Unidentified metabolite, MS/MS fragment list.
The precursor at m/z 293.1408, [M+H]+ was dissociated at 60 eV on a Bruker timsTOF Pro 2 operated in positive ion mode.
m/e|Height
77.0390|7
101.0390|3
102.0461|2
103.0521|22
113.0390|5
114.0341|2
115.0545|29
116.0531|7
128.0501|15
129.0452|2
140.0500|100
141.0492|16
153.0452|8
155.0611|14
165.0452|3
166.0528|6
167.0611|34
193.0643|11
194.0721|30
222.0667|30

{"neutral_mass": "292.1324", "fragments": "222.0667 C13H8N3O+; 194.0721 C12H8N3+; 77.0390 C6H5+", "formula": "C17H16N4O", "rdbe": "12", "smiles": "CN(C(=O)c1cnn2c(-c3ccccc3)ccnc12)C1CC1"}
